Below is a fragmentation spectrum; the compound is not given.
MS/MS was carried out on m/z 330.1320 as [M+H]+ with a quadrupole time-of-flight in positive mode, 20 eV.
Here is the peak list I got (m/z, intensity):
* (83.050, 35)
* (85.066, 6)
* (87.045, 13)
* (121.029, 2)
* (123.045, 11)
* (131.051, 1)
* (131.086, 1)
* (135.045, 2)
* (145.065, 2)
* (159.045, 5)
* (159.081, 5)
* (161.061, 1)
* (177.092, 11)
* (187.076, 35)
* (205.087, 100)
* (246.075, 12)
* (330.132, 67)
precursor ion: C16H19F3NO3+
formula: C16H18F3NO3
smiles: O=C(c1ccccc1OCC1CCCO1)N1CC(C(F)(F)F)C1
name: 1-{2-[(oxolan-2-yl)methoxy]benzoyl}-3-(trifluoromethyl)azetidine
